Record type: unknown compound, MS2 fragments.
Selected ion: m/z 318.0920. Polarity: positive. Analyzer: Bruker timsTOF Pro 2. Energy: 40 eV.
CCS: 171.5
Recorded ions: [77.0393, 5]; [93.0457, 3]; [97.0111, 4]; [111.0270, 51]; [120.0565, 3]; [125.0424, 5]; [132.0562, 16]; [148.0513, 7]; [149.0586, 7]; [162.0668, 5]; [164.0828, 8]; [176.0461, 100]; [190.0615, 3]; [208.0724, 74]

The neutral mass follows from [M+H]+ as 318.0920 - 1.0073 = 317.0847 Da.
Neutral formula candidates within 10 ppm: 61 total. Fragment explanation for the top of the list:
C10H10F3N7O2 -0.3 ppm, 100%
C12H16FN3O4S +0.5 ppm, 100%
C15H15N3O3S +4.1 ppm, 100%
Candidates C15H15N3O3S and C10H10F3N7O2 share identical fragment coverage; final call C15H15N3O3S (+4.1 ppm, RDBE 10).
What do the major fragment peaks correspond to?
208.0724 C9H10N3O3+, loss of C6H6S
176.0461 C8H6N3O2+, loss of C7H10OS
164.0828 C8H10N3O+, loss of C7H6O2S
132.0562 C7H6N3+, loss of C8H10O3S
111.0270 C6H7S+, loss of C9H9N3O3
Structural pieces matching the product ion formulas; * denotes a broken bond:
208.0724 *OC(=O)c1cnc2c(cnn2C)c1OC
164.0828 *c1cnc2c(cnn2C)c1OC
132.0562 *c1cnc2c(cnn2C)c1*
111.0270 *CCc1cccs1
The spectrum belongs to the C15H15N3O3S compound COc1c(C(=O)OCCc2cccs2)cnc2c1cnn2C.
